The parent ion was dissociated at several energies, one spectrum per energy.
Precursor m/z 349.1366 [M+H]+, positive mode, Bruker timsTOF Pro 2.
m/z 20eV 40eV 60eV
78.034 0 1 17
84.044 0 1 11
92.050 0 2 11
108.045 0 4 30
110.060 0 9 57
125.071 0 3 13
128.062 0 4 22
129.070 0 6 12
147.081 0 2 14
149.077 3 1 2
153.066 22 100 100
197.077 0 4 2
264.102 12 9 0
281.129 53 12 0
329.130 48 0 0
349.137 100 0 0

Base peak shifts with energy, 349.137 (C18H19F2N2O3+) first, then 153.066 (C7H9N2O2+) at the top of the ramp.
{"fragments": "329.130 C18H18FN2O3+; 264.102 C17H14NO2+; 153.066 C7H9N2O2+; 147.081 C10H11O+; 129.070 C10H9+; 128.062 C10H8+; 125.071 C6H9N2O+; 110.060 C6H8NO+", "formula": "C18H18F2N2O3", "smiles": "Cn1ccc(C(=O)NC2CCCc3cc(OC(F)F)ccc32)cc1=O"}
